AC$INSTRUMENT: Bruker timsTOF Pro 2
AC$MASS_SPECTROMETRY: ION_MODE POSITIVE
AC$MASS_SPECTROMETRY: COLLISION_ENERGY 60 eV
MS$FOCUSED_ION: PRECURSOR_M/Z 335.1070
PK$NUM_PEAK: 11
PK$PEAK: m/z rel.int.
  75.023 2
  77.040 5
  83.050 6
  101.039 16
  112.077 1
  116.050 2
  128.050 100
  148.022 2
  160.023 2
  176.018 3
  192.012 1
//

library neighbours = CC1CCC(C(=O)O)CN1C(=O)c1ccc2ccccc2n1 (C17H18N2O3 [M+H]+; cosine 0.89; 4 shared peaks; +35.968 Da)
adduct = [M+H]+
formula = C16H18N2O4S
diagnostic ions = 77.040 = phenyl
groups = sulfonamide, benzene ring, pyridine, morpholine
smiles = O=S(=O)(c1cccc2cccnc12)N1CCOCC12CCOC2
